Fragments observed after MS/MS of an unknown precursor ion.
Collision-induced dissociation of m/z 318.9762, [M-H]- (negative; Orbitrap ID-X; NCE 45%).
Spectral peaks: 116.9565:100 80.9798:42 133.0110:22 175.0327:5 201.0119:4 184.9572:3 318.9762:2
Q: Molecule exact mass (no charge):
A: 319.9845
Q: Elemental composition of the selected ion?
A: C14H8ClN2OS2-
Q: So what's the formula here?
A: C14H9ClN2OS2
Q: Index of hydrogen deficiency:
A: 11
Q: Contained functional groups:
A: amide; benzene ring; thiophene; thiazole; aryl chloride
Q: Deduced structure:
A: O=C(Nc1nc(-c2ccccc2)cs1)c1ccc(Cl)s1
